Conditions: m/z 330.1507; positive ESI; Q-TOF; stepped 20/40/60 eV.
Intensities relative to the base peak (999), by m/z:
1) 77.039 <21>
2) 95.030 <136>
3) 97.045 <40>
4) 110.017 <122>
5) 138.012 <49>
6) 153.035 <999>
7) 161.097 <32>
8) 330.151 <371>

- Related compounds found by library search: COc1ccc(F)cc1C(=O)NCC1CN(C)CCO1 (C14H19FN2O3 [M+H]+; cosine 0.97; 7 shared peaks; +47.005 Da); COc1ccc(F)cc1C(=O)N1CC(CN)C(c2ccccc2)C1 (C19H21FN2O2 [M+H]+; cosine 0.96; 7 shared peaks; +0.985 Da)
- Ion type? [M+H]+
- Determine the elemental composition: C19H20FNO3
- Assigned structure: c1(OC)ccccc1C1CCN(C(=O)c2cc(F)ccc2OC)C1
- Putative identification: 1-(5-fluoro-2-methoxybenzoyl)-3-(2-methoxyphenyl)pyrrolidine
